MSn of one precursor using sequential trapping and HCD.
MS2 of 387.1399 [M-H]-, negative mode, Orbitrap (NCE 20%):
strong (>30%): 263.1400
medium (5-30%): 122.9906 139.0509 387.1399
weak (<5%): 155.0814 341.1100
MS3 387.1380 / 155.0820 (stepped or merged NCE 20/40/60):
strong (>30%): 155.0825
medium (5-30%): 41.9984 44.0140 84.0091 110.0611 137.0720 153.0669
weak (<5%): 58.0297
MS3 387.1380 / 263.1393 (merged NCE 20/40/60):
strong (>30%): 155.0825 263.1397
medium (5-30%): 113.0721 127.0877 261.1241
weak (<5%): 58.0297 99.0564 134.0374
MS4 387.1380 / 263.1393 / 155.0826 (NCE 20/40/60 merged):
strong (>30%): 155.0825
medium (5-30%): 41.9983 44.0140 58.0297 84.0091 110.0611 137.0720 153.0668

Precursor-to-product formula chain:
C20H23N2O4S-, minus C13H12O2S gives C7H11N2O2-
C20H23N2O4S-, minus C6H4OS gives C14H19N2O3-, minus C7H8O gives C7H11N2O2-
1. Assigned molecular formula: C20H24N2O4S
2. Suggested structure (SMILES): COc1ccc(C(O)CNC(=O)C2CCCN2C(=O)Cc2cccs2)cc1
